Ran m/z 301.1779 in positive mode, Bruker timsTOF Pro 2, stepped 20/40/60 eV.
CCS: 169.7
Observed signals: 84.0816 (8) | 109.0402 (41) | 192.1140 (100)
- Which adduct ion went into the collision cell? [M+H]+
- Assigned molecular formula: C15H20N6O
- Assigned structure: Cc1cc(C(=O)N2CCCC2Cn2cc(C3CC3)nn2)[nH]n1
